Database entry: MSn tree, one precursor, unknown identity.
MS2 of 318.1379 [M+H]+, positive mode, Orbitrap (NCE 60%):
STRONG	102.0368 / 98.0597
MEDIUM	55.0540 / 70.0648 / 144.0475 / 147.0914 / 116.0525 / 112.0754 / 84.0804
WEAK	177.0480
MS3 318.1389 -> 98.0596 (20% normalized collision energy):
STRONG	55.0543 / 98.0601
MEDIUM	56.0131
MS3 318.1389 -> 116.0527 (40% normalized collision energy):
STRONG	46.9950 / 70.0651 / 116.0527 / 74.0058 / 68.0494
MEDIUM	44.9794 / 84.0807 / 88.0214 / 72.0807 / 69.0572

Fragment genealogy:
C15H20N5OS+ -(C10H12N4S)-> C5H8NO+
C15H20N5OS+ -(C10H10N4O)-> C5H10NS+
1. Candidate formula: C15H19N5OS
2. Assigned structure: Cc1ccc(-n2nnnc2SCC(=O)N2CCCC2)cc1C
